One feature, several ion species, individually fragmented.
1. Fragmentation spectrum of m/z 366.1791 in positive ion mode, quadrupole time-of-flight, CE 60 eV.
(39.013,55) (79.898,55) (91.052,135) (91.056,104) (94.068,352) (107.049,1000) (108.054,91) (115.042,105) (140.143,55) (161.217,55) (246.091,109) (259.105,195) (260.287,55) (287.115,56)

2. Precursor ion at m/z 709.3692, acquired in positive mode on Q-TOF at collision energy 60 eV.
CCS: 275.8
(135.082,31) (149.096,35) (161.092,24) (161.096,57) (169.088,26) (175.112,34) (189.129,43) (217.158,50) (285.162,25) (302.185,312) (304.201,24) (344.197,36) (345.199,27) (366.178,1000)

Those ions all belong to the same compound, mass 343.1899 from 366.1791 as [M+Na]+, 343.1900 from 709.3692 as [2M+Na]+.
Composition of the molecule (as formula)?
C19H25N3O3
Top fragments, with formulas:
from the [2M+Na]+ precursor, 366.178 C19H25N3NaO3+, 217.158 C15H21O+, 189.129 C13H17O+, 161.096 C11H13O+, 149.096 C10H13O+
Tentative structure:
CCOc1ccc(CCC2CCN(C(=O)c3noc(C)n3)CC2)cc1
